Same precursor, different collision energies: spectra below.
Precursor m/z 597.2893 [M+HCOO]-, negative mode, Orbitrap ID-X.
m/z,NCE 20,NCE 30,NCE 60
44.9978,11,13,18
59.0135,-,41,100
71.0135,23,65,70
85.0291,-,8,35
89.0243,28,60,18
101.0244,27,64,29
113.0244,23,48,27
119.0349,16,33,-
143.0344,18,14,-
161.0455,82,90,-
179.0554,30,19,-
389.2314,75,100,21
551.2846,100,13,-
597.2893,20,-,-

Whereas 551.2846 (C29H43O10-) is the most intense fragment under gentle conditions, 59.0135 (C2H3O2-) prevails under harsh ones.
fragments: 551.2846 C29H43O10-, 389.2314 C23H33O5-, 179.0554 C6H11O6-, 161.0455 C6H9O5-, 143.0344 C6H7O4-, 119.0349 C4H7O4-, 113.0244 C5H5O3-, 101.0244 C4H5O3-
formula: C29H44O10
class: Lipids and lipid-like molecules > Steroids and steroid derivatives > Steroid lactones
smiles: OC1C(O)C(CO)OC(OC2CCC3(C)C4CCC5(C)C(C6=CC(=O)OC6)CCC5(O)C4CCC3(O)C2)C1O
